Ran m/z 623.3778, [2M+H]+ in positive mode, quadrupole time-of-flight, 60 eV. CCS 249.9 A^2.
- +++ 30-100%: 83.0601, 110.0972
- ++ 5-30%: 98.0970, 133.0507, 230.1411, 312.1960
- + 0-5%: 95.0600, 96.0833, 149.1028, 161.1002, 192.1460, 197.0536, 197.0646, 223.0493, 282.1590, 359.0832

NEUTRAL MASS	311.1858
FORMULA	C16H21N7
FRAGMENTS	312.1960 C16H22N7+, 230.1411 C12H16N5+, 133.0507 C6H5N4+, 110.0972 C7H12N+, 98.0970 C6H12N+, 95.0600 C5H7N2+, 83.0601 C4H7N2+
RDBE	10
GROUPS	tertiary amine; nitrile; piperidine; imidazole
SMILES	CN1CCCC(CNc2nccnc2C#N)C1c1cncn1C
